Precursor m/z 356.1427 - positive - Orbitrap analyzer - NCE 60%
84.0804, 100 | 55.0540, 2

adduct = [M+H]+
candidate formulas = C19H21N3O2S (-0.1 ppm), C10H23FN7O2PS (-0.4 ppm), C18H23ClFNO3 (+1.1 ppm), C17H26NO3PS (-4.7 ppm); 36 CHNOPSFCl formulas within 5 ppm
formula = C19H21N3O2S
fragments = 84.0804 C5H10N+
groups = amide; phenol; tertiary amine; benzene ring; pyrrolidine; thiophene
smiles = O=C(CN1CCCC1)N1N=C(c2cccs2)CC1c1ccc(O)cc1
